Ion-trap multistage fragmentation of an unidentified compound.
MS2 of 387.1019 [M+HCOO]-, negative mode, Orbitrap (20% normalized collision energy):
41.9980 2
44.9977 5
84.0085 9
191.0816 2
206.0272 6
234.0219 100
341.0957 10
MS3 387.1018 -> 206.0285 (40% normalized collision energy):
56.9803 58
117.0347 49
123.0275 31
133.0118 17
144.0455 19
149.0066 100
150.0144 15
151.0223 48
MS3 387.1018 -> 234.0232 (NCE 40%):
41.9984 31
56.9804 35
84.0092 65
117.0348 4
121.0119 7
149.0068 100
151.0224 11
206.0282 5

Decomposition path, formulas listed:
C19H19N2O5S- -(C9H11NO3)-> C10H8NO2S-
C19H19N2O5S- -(C8H11NO2)-> C11H8NO3S-
Anyone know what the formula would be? C18H18N2O3S
Canonical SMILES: C(NC(=O)Nc1ccccc1C)C(O)c1ccc(-c2ccco2)s1
